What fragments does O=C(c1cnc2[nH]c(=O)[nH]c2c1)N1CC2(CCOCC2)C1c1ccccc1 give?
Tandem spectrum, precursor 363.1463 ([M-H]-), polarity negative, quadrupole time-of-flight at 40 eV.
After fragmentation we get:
LARGE [>30%] at m/z 189.042 [C8H5N4O2-] / 222.067 / 265.072 [C14H9N4O2-].
MEDIUM [5-30%] at m/z 133.027 / 146.036 [C7H4N3O-] / 333.135 [C19H17N4O2-] / 363.146 [C20H19N4O3-].
SMALL [<5%] at m/z 195.056.
CCS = 205.6
